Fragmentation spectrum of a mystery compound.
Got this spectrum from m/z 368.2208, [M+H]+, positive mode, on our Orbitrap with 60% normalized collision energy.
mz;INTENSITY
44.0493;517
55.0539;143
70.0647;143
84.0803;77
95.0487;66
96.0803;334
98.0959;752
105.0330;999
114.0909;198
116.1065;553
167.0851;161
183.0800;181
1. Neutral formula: C23H29NO3
2. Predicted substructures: ester; tertiary amine; benzene ring; piperidine
3. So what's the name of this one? Propiverine
4. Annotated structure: CCCOC(C(=O)OC1CCN(C)CC1)(c1ccccc1)c1ccccc1
